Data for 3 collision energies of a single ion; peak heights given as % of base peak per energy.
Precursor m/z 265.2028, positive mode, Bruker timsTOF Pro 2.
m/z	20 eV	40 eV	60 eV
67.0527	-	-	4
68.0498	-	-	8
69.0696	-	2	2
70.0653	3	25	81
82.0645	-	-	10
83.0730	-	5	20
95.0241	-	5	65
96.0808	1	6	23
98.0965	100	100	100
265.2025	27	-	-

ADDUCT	[M+H]+
FRAGMENTS	98.0965 C6H12N+, 96.0808 C6H10N+, 95.0241 C4H3N2O+, 83.0730 C5H9N+, 82.0645 C5H8N+, 70.0653 C4H8N+
FORMULA	C14H24N4O
SMILES	CC(C)CN(C(=O)c1cc[nH]n1)C1CCN(C)CC1
